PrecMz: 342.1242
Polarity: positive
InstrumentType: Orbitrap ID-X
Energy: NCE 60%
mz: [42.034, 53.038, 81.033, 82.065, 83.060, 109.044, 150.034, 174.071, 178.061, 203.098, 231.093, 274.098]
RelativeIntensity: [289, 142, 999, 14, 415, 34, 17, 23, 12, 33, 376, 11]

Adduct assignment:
[M+H]+
Write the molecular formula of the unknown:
C18H16FN3O3
What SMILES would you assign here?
CN1C(=O)NC(c2ccc(F)cc2)C2=C1CN(Cc1ccco1)C2=O
